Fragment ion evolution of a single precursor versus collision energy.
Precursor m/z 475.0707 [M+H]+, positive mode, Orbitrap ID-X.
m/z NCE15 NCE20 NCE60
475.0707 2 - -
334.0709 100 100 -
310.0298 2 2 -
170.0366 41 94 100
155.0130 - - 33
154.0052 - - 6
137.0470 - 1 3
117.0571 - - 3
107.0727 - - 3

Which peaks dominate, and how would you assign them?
170.0366 C8H9ClNO+
State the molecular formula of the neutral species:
C22H19ClN2O6S
Output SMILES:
COc1ccc(Cl)cc1N(CC(=O)Nc1ccc2c(c1)OCO2)S(=O)(=O)c1ccccc1
